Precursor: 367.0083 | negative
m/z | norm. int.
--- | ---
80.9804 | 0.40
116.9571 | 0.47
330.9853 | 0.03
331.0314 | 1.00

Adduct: [M+Cl]-
Formula: C16H13ClN2O2S
Neutral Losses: ClH (hydrogen chloride) to 331.0314
Smiles: Clc1ccc(C(=O)Nc2ccc(C)c(-c3nc(C)co3)c2)s1
Instrument: Orbitrap ID-X
Collision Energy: merged NCE 20/60
